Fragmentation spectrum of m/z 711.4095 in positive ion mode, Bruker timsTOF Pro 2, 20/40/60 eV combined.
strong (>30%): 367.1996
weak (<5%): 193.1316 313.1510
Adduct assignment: [2M+Na]+. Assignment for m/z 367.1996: C20H28N2NaO3+. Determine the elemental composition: C20H28N2O3. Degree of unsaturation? 8. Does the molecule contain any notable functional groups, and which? amide; benzene ring. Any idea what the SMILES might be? CC(C)C(=O)N1CCCN(C(=O)c2ccccc2OCC2CC2)CC1. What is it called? 1-{4-[2-(cyclopropylmethoxy)benzoyl]-1,4-diazepan-1-yl}-2-methylpropan-1-one.
